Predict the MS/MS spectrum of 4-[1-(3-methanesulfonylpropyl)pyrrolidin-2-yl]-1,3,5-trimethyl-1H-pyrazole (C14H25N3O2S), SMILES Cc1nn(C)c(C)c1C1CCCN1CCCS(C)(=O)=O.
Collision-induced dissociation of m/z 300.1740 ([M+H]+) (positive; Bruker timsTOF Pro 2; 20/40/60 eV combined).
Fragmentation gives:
121.0324 (11) (C4H9O2S+) | 123.0922 (16) (C7H11N2+) | 137.1078 (17) (C8H13N2+) | 147.0923 (19) (C9H11N2+) | 148.0992 (13) (C9H12N2+) | 163.1235 (100) (C10H15N2+) | 190.0901 (11) (C8H16NO2S+) | 300.1746 (91) (C14H26N3O2S+)
CCS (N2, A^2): 166.8
